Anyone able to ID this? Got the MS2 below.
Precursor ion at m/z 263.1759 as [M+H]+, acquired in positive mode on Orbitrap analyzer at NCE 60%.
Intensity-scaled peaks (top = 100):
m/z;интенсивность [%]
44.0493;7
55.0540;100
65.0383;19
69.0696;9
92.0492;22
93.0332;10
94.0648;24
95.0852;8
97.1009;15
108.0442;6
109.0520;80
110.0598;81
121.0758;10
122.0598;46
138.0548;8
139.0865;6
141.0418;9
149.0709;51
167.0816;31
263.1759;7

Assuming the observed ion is [M+H]+, M is 263.1759 - 1.0073 = 262.1686 Da.
4 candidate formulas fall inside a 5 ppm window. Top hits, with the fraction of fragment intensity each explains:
C8H22N8S -0.7 ppm, 39%
C15H22N2O2 +1.9 ppm, 98%
C12H23FN2O3 -2.5 ppm, 26%
m/z 110.0598 fits C15H22N2O2 (as C6H8NO+) and rules out C8H22N8S.
Looks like C15H22N2O2 is the answer: fragments fit, +1.9 ppm, RDBE 6.
The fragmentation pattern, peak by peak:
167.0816 C8H11N2O2+, loss of C7H12
149.0709 C8H9N2O+, loss of C7H14O
110.0598 C6H8NO+, loss of C9H15NO
109.0520 C6H7NO+, loss of C9H16NO
55.0540 C4H7+, loss of C11H16N2O2
Fragmentation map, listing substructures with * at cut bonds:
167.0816 *N(C)C(=O)c1cc(C)[nH]c(=O)c1
110.0598 *c1cc(C)[nH]c(=O)c1
109.0520 *c1cc(C)[nH]c(=O)c1
Spectrum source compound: c1(C)cc(C(=O)N(C)CC2CCCCC2)cc(=O)[nH]1, C15H22N2O2.
